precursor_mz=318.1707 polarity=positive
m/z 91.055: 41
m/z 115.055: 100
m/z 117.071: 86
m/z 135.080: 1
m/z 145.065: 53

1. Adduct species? [M+H]+
2. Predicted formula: C18H23NO4
3. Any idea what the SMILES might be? O=C(O)CCN(CC1CCCO1)C(=O)c1ccc2c(c1)CCC2
4. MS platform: Bruker timsTOF Pro 2
5. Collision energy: 60 eV
6. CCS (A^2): 177.3
